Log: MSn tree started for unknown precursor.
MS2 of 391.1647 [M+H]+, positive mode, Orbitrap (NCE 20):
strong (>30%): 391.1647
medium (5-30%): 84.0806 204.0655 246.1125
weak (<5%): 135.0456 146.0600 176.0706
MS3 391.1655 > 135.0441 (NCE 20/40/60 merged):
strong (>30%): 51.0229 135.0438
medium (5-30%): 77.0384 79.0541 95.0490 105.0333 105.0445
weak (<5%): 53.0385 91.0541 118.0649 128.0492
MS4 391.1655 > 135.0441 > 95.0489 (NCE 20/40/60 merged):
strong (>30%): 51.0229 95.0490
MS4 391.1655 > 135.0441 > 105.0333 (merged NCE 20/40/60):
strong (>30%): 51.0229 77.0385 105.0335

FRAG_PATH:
C23H23N2O4+ -(C15H16N2O2)-> C8H7O2+ -(C2O)-> C6H7O+
C23H23N2O4+ -(C15H16N2O2)-> C8H7O2+ -(CH2O)-> C7H5O+
formula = C23H22N2O4
smiles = O=C(Cc1ccc2c(c1)OCO2)N1CCC(Oc2cccc3cccnc23)CC1
